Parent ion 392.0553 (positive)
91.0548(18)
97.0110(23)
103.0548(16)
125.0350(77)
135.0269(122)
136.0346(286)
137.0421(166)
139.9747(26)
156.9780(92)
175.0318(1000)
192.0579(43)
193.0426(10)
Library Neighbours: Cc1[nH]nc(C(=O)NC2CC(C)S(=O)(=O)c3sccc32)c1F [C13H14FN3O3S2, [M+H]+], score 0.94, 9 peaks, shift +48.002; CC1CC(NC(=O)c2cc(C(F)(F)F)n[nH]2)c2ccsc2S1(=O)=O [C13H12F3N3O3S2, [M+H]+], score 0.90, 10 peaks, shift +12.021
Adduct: [M+H]+
Formula: C14H15F2N3O4S2
Fragments: 192.0579 C6H8F2N3O2+; 175.0318 C6H5F2N2O2+; 156.9780 C6H5OS2+; 137.0421 C8H9S+; 125.0350 C5H5N2O2+
Smiles: n1c(C(=O)NC2CC(C)S(=O)(=O)c3sccc32)cc(OC(F)F)n1C
Instrument: Bruker timsTOF Pro 2
Collision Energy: 40 eV
Ccs: 181.6
